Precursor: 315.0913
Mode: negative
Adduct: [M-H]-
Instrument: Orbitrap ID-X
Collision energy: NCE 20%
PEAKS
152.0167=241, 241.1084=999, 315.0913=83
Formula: C15H16N4O2S
Groups: amide; nitrile; thioether; furan; pyrimidine
Smiles: Cc1cc(C)nc(SCC(=O)Nc2oc(C)c(C)c2C#N)n1
